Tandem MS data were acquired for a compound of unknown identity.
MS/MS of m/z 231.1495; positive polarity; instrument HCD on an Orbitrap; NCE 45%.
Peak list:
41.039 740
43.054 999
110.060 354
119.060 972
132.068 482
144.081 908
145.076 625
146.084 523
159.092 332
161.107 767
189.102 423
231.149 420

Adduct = [M+H]+
Neutral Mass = 230.1419
Precursor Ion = C14H19N2O+
Fragments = 144.081 C10H10N+, 119.060 C7H7N2+, 43.054 C3H7+
Formula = C14H18N2O
Rdbe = 7
Class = Pyrazolopyridines
Groups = ketone; pyridine; pyrazole
Smiles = CC(C)C(=O)c1c(C(C)C)nn2ccccc12
Name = ibudilast
